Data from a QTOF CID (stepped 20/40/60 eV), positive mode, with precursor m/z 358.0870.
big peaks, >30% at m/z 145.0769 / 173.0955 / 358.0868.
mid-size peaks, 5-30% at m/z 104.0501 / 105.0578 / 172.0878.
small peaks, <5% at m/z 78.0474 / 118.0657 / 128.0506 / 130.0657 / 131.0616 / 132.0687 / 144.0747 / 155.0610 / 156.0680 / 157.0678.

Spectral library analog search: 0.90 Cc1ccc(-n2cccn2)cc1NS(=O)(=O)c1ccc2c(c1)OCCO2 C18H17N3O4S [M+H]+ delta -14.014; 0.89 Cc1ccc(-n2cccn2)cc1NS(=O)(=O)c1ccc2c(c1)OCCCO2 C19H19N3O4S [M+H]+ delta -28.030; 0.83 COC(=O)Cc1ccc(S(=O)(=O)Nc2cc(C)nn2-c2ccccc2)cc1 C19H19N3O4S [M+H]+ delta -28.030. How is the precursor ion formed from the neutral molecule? [M+H]+. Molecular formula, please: C17H15N3O4S. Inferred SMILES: c1ccnn1-c1ccc(C)c(NS(=O)(=O)c2ccc3c(c2)OCO3)c1.
